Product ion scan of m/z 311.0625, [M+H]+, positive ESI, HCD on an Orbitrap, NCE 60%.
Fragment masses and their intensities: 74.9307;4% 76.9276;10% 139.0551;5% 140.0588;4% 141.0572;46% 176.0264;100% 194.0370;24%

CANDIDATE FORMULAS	C9H18ClF3N2S2 (+0.1 ppm), C14H15ClN2O2S (+3.1 ppm), C8H17ClF2N2O4S (-4.3 ppm), C13H17Cl2FO3 (+4.3 ppm); 43 CHNOPSFCl formulas within 5 ppm
FORMULA	C14H15ClN2O2S
FRAGMENTS	176.0264 C10H7ClN+
NAME	3-{[(5-chloroquinolin-8-yl)methyl]amino}-1lambda6-thiolane-1,1-dione
SMILES	O=S1(=O)CCC(NCc2ccc(Cl)c3cccnc23)C1
